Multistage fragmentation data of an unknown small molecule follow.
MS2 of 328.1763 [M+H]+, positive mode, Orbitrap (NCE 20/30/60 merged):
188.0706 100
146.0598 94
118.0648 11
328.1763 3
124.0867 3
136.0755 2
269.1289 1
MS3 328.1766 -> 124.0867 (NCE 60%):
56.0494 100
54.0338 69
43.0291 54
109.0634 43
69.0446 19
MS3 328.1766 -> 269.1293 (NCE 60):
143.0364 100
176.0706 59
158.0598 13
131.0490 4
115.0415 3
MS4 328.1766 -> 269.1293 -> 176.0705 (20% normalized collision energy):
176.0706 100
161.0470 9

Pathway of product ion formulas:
C17H22N5O2+ -(C11H12N2O2)-> C6H10N3+
C17H22N5O2+ -(CH5N3)-> C16H17N2O2+ -(C6H7N)-> C10H10NO2+
What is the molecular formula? C17H21N5O2
What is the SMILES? CCc1nc(C(C)NC(=O)c2ccc3c(c2)CCN3C(C)=O)n[nH]1
